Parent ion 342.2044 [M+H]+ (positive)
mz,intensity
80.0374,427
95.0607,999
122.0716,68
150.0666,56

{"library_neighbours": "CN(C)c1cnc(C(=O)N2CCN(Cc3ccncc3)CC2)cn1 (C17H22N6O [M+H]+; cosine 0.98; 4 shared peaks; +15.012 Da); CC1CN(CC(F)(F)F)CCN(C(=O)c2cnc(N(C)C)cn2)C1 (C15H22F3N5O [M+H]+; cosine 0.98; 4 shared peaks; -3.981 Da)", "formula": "C17H23N7O", "rdbe": "10", "smiles": "C1CC1n1cnnc1C1CCCN(C(=O)c2cnc(N(C)C)cn2)C1", "name": "5-[3-(4-cyclopropyl-4H-1,2,4-triazol-3-yl)piperidine-1-carbonyl]-N,N-dimethylpyrazin-2-amine", "instrument": "Bruker timsTOF Pro 2", "collision_energy": "60 eV", "ccs": "184.3"}
